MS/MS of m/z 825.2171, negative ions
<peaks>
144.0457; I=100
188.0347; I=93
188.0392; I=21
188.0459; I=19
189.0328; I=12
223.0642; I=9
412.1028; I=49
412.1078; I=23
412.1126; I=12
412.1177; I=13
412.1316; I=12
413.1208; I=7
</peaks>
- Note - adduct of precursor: [2M-H]-
- Monoisotopic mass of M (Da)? 413.1142
- Assigned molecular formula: C21H20ClN3O4
- Resolved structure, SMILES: O=C1Nc2ccccc2OC1CC(=O)N1CCN(C(=O)c2cccc(Cl)c2)CC1
- Instrument: Bruker timsTOF Pro 2
- CE: stepped 20/40/60 eV
